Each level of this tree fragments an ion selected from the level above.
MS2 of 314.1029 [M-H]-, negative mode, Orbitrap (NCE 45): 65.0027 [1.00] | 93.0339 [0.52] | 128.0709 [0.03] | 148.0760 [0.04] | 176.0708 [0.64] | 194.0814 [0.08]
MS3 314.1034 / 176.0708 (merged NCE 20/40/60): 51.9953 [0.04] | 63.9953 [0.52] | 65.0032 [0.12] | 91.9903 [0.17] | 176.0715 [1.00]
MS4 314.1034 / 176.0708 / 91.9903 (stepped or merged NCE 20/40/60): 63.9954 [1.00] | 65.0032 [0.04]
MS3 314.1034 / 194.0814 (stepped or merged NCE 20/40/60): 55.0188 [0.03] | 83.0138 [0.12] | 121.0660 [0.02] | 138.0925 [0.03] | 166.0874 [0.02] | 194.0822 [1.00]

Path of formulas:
C17H16NO5-, minus C7H6O3 gives C10H10NO2-, minus C5H10N gives C5O2-
C17H16NO5-, minus C7H4O2 gives C10H12NO3-
formula: C17H17NO5
smiles: OC(=O)C1CCN(C(=O)c2ccc(Oc3ccccc3)o2)CC1
